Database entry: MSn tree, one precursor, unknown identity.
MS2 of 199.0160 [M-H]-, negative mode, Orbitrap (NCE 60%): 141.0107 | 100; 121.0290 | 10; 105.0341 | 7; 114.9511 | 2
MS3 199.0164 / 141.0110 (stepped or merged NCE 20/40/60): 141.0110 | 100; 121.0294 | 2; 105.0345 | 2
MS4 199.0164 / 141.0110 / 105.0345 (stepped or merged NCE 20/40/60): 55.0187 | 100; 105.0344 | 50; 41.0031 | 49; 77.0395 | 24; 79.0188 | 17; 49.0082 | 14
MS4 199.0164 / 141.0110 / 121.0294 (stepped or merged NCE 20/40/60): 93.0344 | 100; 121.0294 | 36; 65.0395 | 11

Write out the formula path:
C9H8ClO3-, minus C2H2O2 gives C7H6ClO-, minus ClH gives C7H5O-
Q: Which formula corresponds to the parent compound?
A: C9H9ClO3
Q: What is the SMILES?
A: Cc1cc(Cl)ccc1OCC(=O)O
Q: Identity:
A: MCPA
